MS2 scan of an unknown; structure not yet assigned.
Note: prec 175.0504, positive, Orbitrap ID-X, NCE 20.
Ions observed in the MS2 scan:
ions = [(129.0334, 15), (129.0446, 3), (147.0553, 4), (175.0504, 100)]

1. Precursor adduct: [M+H]+
2. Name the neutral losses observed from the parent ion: CO (carbon monoxide) to 147.0553, CH2O2 (formic acid (or H2O + CO)) to 129.0446
3. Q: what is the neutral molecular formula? C9H6N2O2
4. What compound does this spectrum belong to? cinnoline-3-carboxylic acid
5. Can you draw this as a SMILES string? c1cccc2nnc(C(=O)O)cc12
